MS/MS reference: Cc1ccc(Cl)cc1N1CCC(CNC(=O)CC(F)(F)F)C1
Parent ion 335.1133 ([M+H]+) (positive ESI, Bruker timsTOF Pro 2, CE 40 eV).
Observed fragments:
m=84.082;h=98 C5H10N+|m=117.058;h=51 C5H8FNO+|m=125.016;h=36 C7H6Cl+|m=131.074;h=35 C6H10FNO+|m=144.082;h=55 C7H11FNO+
m=145.089;h=34 C10H11N+|m=152.027;h=50|m=154.042;h=1000|m=158.097;h=37 C8H13FNO+|m=166.043;h=73
m=172.113;h=62|m=173.121;h=67|m=178.042;h=50|m=180.059;h=88|m=192.058;h=30
m=193.065;h=40|m=194.075;h=129|m=206.074;h=172|m=208.090;h=367|m=335.114;h=98 C15H19ClF3N2O+
Ion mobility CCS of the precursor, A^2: 171.2
